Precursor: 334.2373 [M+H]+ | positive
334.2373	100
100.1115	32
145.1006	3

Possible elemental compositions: C18H33F2NS (-0.5 ppm), C20H31NO3 (-1.1 ppm), C15H32ClN5O (+1.5 ppm), C13H28FN7O2 (+3.5 ppm), C17H32FNO4 (-4.5 ppm); 7 CHNOPSFCl formulas within 5 ppm. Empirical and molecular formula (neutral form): C20H31NO3. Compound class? Benzenoids > Benzene and substituted derivatives. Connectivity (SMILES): C(COCCN(CC)CC)OC(=O)C1(c2ccccc2)CCCC1. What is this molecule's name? carbetapentane. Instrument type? Orbitrap ID-X. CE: 20% (normalized).
